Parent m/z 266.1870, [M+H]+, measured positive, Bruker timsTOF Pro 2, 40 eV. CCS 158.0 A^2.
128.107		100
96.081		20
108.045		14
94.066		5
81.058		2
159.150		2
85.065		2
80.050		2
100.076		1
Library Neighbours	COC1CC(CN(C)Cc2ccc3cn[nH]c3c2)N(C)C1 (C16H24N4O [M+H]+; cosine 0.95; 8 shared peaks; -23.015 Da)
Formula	C14H23N3O2
Name	N-{[(2S,4S)-4-methoxy-1-methylpyrrolidin-2-yl]methyl}-N,3-dimethyl-1H-pyrrole-2-carboxamide
Smiles	COC1CC(CN(C)C(=O)c2[nH]ccc2C)N(C)C1
